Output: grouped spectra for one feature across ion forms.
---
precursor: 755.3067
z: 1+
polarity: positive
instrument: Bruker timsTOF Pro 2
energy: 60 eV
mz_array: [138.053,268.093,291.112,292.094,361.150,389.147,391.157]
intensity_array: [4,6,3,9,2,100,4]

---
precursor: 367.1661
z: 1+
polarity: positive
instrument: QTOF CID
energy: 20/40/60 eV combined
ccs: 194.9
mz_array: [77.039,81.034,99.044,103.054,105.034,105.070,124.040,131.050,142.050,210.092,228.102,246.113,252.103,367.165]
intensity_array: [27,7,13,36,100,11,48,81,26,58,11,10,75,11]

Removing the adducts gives 366.1587 from 755.3067 as [2M+Na]+, 366.1588 from 367.1661 as [M+H]+.
1. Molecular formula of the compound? C21H22N2O4
2. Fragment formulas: from the [M+H]+ precursor, 252.103 C16H14NO2+, 210.092 C14H12NO+, 131.050 C9H7O+, 124.040 C6H6NO2+, 105.034 C7H5O+
3. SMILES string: O=C(CC(NC(=O)c1ccccc1)c1ccccc1)NCC1(C(=O)O)CC1
